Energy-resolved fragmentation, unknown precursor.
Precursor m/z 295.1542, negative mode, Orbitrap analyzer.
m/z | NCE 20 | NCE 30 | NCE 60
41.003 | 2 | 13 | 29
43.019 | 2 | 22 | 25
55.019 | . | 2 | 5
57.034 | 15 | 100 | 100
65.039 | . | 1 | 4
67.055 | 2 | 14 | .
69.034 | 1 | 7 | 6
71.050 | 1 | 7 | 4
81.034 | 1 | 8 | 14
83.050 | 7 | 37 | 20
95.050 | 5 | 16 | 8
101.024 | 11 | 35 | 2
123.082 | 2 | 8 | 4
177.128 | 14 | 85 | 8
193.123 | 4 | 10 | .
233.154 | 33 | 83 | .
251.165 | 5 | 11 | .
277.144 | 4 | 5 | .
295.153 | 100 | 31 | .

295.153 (C16H23O5-) rules the low-energy spectrum, and 57.034 (C3H5O-) rules the high-energy one.
Ionization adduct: [M-H]-. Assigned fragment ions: 251.165 C15H23O3-; 233.154 C15H21O2-; 177.128 C12H17O-; 101.024 C4H5O3-; 95.050 C6H7O-; 83.050 C5H7O-; 81.034 C5H5O-; 67.055 C5H7-. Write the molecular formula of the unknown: C16H24O5. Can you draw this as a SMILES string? CC(=O)CCCC=CC1CC(O)CC1C(O)C=CC(=O)O.
